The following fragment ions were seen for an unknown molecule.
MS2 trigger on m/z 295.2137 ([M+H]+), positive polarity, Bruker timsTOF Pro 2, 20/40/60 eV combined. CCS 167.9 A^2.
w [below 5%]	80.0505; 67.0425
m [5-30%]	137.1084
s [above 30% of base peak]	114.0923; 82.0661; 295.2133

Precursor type [M+H]+; M(neutral) = 295.2137 - 1.0073 = 294.2064 Da.
Neutral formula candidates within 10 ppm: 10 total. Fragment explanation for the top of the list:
C12H27FN4O3 -1.0 ppm, 60%
C15H26N4O2 +2.9 ppm, 100%
C8H23FN10O +8.1 ppm, 100%
Rather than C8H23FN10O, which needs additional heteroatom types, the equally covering C15H26N4O2 is selected (+2.9 ppm, RDBE 5).
My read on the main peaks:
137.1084 C8H13N2+, loss of C7H14N2O2
114.0923 C6H12NO+, loss of C9H15N3O
82.0661 C5H8N+, loss of C10H19N3O2
Everything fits COC1CC(C(=O)NCCc2c(C)nn(C)c2C)N(C)C1, a C15H26N4O2 molecule.
